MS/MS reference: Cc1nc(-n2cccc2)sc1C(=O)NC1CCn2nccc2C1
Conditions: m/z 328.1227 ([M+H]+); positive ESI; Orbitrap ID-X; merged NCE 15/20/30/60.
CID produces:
strong (>30%): 121.0757 [C7H9N2+] 328.1225 [C16H18N5OS+]
medium (5-30%): 94.0647 [C6H8N+] 163.0321 [C8H7N2S+] 191.0272 [C9H7N2OS+]
weak (<5%): 81.0443 [C4H5N2+] 122.0055 208.0540 [C9H10N3OS+]
